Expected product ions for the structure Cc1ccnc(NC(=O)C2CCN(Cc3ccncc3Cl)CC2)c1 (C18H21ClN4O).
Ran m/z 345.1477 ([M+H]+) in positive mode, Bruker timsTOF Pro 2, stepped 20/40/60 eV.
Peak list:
INTENSE, over 30%: [126.011 [C6H5ClN+], 237.079 [C12H14ClN2O+], 345.148 [C18H22ClN4O+]]
MODERATE, 5 to 30%: [82.065 [C5H8N+], 90.034 [C6H4N+], 92.050 [C6H6N+], 93.057 [C6H7N+], 109.076 [C6H9N2+], 209.084 [C11H14ClN2+], 219.069 [C12H12ClN2+]]
FAINT, up to 5%: [99.000, 110.060 [C6H8NO+], 185.107 [C12H13N2+]]
